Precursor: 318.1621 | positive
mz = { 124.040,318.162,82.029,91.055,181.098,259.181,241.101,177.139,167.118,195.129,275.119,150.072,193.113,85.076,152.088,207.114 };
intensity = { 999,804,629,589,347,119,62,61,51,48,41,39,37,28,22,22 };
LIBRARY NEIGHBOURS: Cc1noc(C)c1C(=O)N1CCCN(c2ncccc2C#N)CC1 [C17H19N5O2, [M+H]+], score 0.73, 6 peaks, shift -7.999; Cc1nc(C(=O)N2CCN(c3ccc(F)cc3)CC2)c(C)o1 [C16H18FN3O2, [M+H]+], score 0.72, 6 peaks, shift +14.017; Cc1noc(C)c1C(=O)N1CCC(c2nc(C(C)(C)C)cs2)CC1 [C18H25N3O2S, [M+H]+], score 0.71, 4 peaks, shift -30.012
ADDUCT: [M+H]+
CANDIDATE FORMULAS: C18H24NO2P (+1.1 ppm), C17H20FN3O2 (+2.7 ppm), C12H23N5O3S (+8.4 ppm); 31 CHNOPSFCl formulas within 10 ppm
FORMULA: C17H20FN3O2
FRAGMENTS: 181.098 C9H13N2O2+, 124.040 C6H6NO2+, 82.029 C4H4NO+
SMILES: C1CN(c2ccc(F)cc2)CCCN1C(=O)c1c(C)noc1C
INSTRUMENT: Bruker timsTOF Pro 2
COLLISION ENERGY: 20/40/60 eV combined
CCS: 171.1
